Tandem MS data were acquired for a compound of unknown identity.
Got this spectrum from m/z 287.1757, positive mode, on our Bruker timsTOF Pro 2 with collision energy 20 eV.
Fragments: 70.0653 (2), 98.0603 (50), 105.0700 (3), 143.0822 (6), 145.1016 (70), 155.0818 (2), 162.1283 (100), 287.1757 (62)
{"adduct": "[M+H]+", "formula": "C17H22N2O2", "smiles": "Cc1ccc(C2CCCN2C(=O)C2CCCC(=O)N2)cc1"}
